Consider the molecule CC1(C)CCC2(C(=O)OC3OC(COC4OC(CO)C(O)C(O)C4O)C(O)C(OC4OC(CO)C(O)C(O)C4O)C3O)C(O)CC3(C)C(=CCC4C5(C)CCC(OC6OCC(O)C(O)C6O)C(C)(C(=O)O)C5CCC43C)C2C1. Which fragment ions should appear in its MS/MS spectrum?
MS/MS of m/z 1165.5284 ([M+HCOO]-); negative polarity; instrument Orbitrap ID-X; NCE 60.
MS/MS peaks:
tall (above 30% of base peak) at m/z 71.0135 [C3H3O2-] 89.0241 [C3H5O3-] 59.0135 [C2H3O2-].
medium (5-30%) at m/z 85.0292 [C4H5O2-] 113.0243 [C5H5O3-] 101.0241 [C4H5O3-].
